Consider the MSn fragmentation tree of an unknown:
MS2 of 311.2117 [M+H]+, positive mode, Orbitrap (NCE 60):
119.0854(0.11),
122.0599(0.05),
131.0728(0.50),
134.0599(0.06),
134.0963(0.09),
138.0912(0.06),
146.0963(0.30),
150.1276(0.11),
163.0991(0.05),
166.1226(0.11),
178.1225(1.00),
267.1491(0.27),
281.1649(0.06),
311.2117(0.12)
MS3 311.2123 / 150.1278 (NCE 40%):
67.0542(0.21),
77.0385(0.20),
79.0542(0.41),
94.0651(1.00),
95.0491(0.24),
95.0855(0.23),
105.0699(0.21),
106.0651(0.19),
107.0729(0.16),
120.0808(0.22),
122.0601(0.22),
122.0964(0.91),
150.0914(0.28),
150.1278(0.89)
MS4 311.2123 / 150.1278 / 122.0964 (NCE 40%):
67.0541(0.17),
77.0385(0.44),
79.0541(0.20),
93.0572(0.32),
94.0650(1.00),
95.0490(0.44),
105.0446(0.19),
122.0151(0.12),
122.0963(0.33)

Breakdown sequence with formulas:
C20H27N2O+, minus C10H11NO gives C10H16N+, minus C2H4 gives C8H12N+
Question: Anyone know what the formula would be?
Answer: C20H26N2O
Question: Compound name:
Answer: 5-(diethylamino)-2-[(mesitylimino)methyl]phenol
Question: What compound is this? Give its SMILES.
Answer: CCN(CC)c1ccc(C=Nc2c(C)cc(C)cc2C)c(O)c1
